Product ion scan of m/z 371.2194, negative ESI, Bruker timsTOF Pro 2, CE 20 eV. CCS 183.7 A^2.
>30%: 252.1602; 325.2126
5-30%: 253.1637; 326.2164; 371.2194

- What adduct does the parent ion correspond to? [M+HCOO]-
- Neutral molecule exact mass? 326.2206
- What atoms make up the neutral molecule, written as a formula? C17H30N2O4
- SMILES: CNC(=O)CC1(O)CCCN(C(=O)C(C)(C)C2CCOCC2)C1
